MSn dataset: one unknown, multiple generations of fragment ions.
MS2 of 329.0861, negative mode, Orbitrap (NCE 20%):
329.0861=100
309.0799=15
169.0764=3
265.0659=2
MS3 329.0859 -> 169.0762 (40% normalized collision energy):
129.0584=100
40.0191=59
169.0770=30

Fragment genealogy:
C18H15ClFN2O- -(C7H6ClFO)-> C11H9N2-
Which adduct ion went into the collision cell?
[M-H]-
Which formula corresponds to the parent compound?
C18H16ClFN2O
Name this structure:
N-[(3-CHLORO-4-FLUOROPHENYL)METHYL]-3-(1H-INDOL-5-YL)PROPANAMIDE
2D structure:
c1cc(CCC(=O)NCc2ccc(F)c(Cl)c2)cc2cc[nH]c12
